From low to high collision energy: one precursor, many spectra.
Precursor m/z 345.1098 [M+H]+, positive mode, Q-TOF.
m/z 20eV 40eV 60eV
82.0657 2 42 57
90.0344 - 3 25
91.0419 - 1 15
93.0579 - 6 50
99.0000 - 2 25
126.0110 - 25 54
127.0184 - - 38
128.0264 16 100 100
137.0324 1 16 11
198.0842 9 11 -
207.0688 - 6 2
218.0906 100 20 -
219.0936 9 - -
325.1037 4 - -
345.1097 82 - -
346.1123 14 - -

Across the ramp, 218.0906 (C9H11F3N3+) is the base peak at the low end and 128.0264 (C6H7ClN+) at the high end.
FRAGMENTS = 218.0906 C9H11F3N3+, 198.0842 C9H10F2N3+, 137.0324 C4H4F3N2+, 128.0264 C6H7ClN+, 126.0110 C6H5ClN+, 90.0344 C6H4N+, 82.0657 C5H8N+
FORMULA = C15H16ClF3N4
NAME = 3-chloro-5-({4-[5-(trifluoromethyl)-1H-imidazol-2-yl]piperidin-1-yl}methyl)pyridine
SMILES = FC(F)(F)c1cnc(C2CCN(Cc3cncc(Cl)c3)CC2)[nH]1
